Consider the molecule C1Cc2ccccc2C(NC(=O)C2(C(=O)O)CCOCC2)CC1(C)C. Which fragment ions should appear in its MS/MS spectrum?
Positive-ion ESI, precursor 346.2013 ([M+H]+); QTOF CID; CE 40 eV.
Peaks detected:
intense (> 30 %): 117.070 / 131.086
moderate (5–30 %): 91.054 / 98.060 / 99.044 / 173.133
faint (≤ 5 %): 115.055 / 156.066
CCS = 184.5
